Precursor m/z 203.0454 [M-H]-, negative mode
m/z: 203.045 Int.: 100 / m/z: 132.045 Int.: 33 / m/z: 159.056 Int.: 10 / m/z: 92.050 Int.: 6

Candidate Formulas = C6H12F3O2P (-0.1 ppm), C7H12ClF3O (-1.0 ppm), C10H8N2O3 (-4.0 ppm); 7 CHNOPSFCl formulas within 5 ppm
Formula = C10H8N2O3
Name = 4-hydroxy-1-phenyl-1H-pyrazole-3-carboxylic acid
Smiles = c1(O)cn(-c2ccccc2)nc1C(=O)O
Instrument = Orbitrap ID-X
Collision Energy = 20% (normalized)
